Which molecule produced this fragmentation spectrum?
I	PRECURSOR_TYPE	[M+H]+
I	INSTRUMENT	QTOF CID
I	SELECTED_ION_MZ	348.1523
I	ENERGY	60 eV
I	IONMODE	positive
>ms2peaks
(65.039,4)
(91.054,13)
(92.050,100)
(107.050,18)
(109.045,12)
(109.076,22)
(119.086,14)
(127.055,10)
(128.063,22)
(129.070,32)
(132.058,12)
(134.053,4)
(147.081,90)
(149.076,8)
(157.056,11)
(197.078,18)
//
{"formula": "C18H19F2N3O2", "smiles": "O=C(NCc1ccccn1)NC1CCCc2cc(OC(F)F)ccc21", "name": "3-[6-(difluoromethoxy)-1,2,3,4-tetrahydronaphthalen-1-yl]-1-[(pyridin-2-yl)methyl]urea"}
